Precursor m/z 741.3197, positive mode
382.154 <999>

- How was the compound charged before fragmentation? [2M+Na]+
- If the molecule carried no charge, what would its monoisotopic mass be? 359.1645
- Candidate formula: C19H22FN3O3
- Any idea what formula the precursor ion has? C38H44F2N6NaO6+
- Annotate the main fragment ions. 382.154 C19H22FN3NaO3+
- Instrument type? Bruker timsTOF Pro 2
- Energy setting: 40 eV
- CCS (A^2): 278.5
